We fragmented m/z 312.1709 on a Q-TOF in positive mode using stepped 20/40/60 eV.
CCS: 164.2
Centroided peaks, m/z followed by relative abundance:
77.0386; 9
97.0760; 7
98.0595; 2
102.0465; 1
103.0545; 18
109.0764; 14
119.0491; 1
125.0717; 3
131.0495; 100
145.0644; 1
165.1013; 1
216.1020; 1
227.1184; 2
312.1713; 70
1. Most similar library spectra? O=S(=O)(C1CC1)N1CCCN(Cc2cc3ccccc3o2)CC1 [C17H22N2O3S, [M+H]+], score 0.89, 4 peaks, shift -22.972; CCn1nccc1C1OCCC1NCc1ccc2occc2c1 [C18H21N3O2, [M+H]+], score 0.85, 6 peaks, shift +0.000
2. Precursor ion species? [M+H]+
3. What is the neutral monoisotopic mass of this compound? 311.1634
4. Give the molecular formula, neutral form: C18H21N3O2
5. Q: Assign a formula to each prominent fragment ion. 131.0495 C9H7O+, 109.0764 C6H9N2+, 103.0545 C8H7+
6. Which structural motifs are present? secondary amine; benzene ring; furan; pyrazole
7. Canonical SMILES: Cc1c(C2OCCC2NCc2coc3ccccc23)cnn1C
